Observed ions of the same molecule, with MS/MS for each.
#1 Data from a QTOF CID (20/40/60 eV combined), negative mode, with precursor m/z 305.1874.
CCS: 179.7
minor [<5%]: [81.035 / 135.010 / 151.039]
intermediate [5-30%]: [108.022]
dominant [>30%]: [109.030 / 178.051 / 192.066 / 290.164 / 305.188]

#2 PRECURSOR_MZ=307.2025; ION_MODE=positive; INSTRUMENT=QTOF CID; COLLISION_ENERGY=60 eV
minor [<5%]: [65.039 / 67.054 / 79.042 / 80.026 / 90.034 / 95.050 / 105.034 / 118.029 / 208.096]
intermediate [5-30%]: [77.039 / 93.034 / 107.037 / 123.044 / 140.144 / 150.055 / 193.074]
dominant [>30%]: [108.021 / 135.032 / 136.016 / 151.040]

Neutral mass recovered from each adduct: 306.1947 from 305.1874 as [M-H]-, 306.1952 from 307.2025 as [M+H]+.
1. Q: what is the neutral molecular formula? C17H26N2O3
2. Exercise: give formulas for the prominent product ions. from the [M+H]+ precursor, 151.040 C8H7O3+, 135.032 C7H5NO2+, 108.021 C6H4O2+, 93.034 C6H5O+, 77.039 C6H5+
3. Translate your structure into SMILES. COc1cccc(C(=O)NC(C)CN2CCCC(C)C2)c1O
